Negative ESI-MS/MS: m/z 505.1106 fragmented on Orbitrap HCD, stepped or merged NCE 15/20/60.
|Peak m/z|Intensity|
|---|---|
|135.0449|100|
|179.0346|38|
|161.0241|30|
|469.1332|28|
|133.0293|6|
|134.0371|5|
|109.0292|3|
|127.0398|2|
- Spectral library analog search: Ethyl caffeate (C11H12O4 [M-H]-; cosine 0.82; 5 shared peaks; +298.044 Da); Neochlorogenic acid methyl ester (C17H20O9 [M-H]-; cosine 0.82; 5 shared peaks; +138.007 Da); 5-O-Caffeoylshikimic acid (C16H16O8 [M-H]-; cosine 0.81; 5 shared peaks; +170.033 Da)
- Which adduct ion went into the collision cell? [M+Cl]-
- Mass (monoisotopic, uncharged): 470.1424
- Suggest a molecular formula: C21H26O12
- Exercise: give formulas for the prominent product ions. 179.0346 C9H7O4-, 161.0241 C9H5O3-, 135.0449 C8H7O2-
- Indicative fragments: 179.0346 = caffeate
- Compound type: Hydroxycinnamic acids and derivatives
- What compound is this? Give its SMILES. O=C(C=Cc1ccc(O)c(O)c1)OC1C(O)C=CC(OC2OC(CO)C(O)C(O)C2O)C1O
